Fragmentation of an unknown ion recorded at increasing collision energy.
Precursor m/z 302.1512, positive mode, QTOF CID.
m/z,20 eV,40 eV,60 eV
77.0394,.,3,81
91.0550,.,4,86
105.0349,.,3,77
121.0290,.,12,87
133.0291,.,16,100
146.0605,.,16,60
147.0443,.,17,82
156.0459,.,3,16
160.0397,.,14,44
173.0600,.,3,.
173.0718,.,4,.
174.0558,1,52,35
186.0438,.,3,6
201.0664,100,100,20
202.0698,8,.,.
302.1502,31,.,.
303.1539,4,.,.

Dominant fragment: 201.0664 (C11H9N2O2+) at low energy, 133.0291 (C8H5O2+) at high energy.
1. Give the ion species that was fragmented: [M+H]+
2. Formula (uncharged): C16H19N3O3
3. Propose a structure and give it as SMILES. Cn1cc(Oc2ccccc2C(=O)NC2CCCOC2)cn1
